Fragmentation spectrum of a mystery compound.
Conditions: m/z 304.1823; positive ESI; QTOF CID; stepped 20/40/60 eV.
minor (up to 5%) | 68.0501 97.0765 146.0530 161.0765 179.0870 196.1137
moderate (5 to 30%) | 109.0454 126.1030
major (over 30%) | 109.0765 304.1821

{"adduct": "[M+H]+", "neutral_mass": "303.1747", "precursor_ion": "C17H23FN3O+", "formula": "C17H22FN3O", "rdbe": "8", "groups": "amide, benzene ring, imidazole, aryl fluoride", "smiles": "C(C)(CC(=O)NCc1nc(C)c(C)[nH]1)Cc1cccc(F)c1"}
